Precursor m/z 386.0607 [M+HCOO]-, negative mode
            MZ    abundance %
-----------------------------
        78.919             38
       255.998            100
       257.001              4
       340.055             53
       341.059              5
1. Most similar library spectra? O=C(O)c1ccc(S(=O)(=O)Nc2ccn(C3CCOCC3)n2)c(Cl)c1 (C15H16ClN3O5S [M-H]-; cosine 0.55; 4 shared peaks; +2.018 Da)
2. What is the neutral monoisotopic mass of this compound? 341.0627
3. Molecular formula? C15H20BrNO3
4. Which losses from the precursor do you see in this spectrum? CH2O2 (formic acid from the adduct) to 340.055
5. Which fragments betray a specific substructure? 78.919 = bromide
6. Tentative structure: c1c(CNC(=O)CC2(O)CCCC2)cc(Br)cc1OC
7. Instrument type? Bruker timsTOF Pro 2
8. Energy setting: stepped 20/40/60 eV
9. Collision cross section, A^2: 180.8
